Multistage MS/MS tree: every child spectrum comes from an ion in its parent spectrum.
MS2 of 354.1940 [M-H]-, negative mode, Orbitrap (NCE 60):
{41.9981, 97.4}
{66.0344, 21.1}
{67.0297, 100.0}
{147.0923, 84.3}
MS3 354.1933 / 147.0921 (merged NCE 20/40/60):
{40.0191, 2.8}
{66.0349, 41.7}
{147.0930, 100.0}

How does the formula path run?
C19H24N5O2-, minus C10H13N3O2 gives C9H11N2-
Question: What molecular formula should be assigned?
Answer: C19H25N5O2
Question: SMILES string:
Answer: Cc1nc(C2CC2)nc(C)c1C(=O)NC1CC(Cn2cccn2)CC1O
